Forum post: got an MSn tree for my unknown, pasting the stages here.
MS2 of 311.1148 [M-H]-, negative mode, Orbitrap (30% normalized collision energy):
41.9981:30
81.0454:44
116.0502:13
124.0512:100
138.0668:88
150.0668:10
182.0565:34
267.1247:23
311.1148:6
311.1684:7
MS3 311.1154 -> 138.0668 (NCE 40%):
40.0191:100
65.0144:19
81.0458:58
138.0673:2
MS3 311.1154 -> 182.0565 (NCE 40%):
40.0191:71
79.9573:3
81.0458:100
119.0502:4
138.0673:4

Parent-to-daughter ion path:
C16H15N4O3- -(C10H7NO2)-> C6H8N3O-
C16H15N4O3- -(C9H7N)-> C7H8N3O3-
FORMULA: C16H16N4O3
SMILES: Cc1cc(C(=O)NC(Cc2c[nH]c3ccccc23)C(=O)O)n[nH]1
NAME: 3-(1H-indol-3-yl)-2-[(5-methyl-1H-pyrazol-3-yl)formamido]propanoic acid
